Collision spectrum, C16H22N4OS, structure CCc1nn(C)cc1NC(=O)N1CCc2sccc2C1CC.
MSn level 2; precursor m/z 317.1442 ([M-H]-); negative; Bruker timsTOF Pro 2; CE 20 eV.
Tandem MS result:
mass,norm. int.,assignment
124.087,35,C6H10N3-
149.042,4,C9H9S-
150.067,16,C7H8N3O-
166.068,12,C9H12NS-
192.049,48,C10H10NOS-
317.144,100,C16H21N4OS-
Ion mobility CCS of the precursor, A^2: 181.7
